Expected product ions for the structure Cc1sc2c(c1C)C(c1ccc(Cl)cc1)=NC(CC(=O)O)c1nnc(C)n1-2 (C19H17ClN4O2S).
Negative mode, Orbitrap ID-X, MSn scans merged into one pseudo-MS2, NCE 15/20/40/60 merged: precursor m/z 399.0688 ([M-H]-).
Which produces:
m/z 41.0142 ... 0.03, 79.0298 ... 0.04 = C4H3N2-, 82.0407 ... 0.06 = C3H4N3-, 107.0360 ... 0.16, 111.0005 ... 0.02 = C6H4Cl-, 243.0700 ... 0.07, 295.0742 ... 0.02, 306.0664 ... 0.06, 309.0899 ... 0.02, 321.0898 ... 0.03, 353.0616 ... 0.04 = C18H14ClN4S-, 355.0772 ... 1.00 = C18H16ClN4S-, 370.0644 ... 0.03 = C18H15ClN4OS-.
